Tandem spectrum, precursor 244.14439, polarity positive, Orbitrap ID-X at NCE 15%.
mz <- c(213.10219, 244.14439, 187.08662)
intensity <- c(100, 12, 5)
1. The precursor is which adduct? [M+H]+
2. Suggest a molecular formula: C14H17N3O
3. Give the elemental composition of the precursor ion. C14H18N3O+
4. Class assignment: Carbazoles
5. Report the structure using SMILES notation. CNC1CCc2[nH]c3ccc(C(N)=O)cc3c2C1
6. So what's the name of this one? Frovatriptan
